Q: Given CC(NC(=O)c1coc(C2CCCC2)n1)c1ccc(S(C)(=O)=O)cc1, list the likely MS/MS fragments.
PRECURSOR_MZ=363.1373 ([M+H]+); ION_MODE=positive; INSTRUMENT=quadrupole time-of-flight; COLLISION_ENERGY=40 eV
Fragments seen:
m/z|Abund|assignment
81.070|6|
121.065|62|C8H9O+
136.076|10|C8H10NO+
164.071|100|C9H10NO2+
181.098|9|C9H13N2O2+
183.048|10|C9H11O2S+
